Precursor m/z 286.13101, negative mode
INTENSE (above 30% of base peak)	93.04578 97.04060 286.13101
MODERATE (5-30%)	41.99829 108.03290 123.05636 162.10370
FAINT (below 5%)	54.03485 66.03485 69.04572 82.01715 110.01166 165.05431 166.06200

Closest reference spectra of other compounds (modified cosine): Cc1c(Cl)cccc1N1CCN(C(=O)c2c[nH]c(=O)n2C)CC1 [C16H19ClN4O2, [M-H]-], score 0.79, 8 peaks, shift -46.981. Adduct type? [M-H]-. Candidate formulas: C14H17N5O2 (+0.2 ppm), C9H20F3N5S (-3.0 ppm), C8H23Cl2N7 (-3.2 ppm), C13H21NO6 (+4.9 ppm); 10 CHNOPSFCl formulas within 5 ppm. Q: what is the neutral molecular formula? C14H17N5O2. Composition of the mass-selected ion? C14H16N5O2-. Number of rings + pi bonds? 9. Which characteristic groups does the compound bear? amide, pyridine, piperazine, imidazole. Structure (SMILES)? Cn1c(C(=O)N2CCN(c3ccncc3)CC2)c[nH]c1=O. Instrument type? Orbitrap ID-X, MSn scans merged into one pseudo-MS2. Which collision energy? NCE 20/40/45/60 merged.
